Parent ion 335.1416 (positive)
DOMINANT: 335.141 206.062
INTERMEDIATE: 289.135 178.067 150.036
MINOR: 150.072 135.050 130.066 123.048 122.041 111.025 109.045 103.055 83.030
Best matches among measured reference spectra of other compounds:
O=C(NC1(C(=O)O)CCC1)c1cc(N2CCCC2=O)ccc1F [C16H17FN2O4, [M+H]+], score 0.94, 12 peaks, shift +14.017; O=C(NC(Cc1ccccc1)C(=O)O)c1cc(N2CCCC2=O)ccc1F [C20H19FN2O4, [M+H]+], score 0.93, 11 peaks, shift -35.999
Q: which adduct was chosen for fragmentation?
[M+H]+
What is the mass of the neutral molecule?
334.1329
Based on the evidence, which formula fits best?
C17H19FN2O4
What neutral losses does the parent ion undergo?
CH2O2 (formic acid (or H2O + CO)) to 289.135
Output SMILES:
c1(C(=O)N2CCC(C)(C(=O)O)C2)cc(N2CCCC2=O)ccc1F
Instrument:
Bruker timsTOF Pro 2
CE:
20/40/60 eV combined
